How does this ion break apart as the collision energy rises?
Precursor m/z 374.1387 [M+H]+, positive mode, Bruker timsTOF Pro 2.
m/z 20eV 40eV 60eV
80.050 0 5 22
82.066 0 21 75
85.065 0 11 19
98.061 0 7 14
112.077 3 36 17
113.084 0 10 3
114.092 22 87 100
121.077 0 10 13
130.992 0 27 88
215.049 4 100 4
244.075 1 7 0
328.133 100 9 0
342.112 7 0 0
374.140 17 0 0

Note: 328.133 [C14H22N3O4S+] is the top peak at low CE, replaced by 114.092 [C6H12NO+] once the energy is high.
Which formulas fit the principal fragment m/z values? 328.133 C14H22N3O4S+; 215.049 C8H11N2O3S+; 130.992 C3H3N2O2S+; 121.077 C7H9N2+; 114.092 C6H12NO+; 112.077 C6H10NO+; 98.061 C5H8NO+; 85.065 C5H9O+. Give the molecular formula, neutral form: C15H23N3O6S. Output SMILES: COCC1(C(=O)O)CCCN1S(=O)(=O)c1cnn(C2CCOCC2)c1.
